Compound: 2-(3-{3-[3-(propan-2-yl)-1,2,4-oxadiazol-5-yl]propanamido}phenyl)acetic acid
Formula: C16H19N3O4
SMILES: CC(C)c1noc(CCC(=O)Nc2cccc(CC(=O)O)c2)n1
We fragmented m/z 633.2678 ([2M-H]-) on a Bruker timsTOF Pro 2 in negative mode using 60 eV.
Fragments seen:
strong, above 30% of base peak: 160.077 [C10H10NO-] / 188.072 [C11H10NO2-]
medium, 5-30%: 83.061 [C4H7N2-] / 98.024 / 124.077 [C7H10NO-] / 158.061 [C10H8NO-] / 173.108 / 272.140 [C15H18N3O2-]
weak, below 5%: 106.066 [C7H8N-] / 185.072 / 186.056 [C11H8NO2-] / 203.084 / 229.135 / 244.144 [C14H18N3O-]
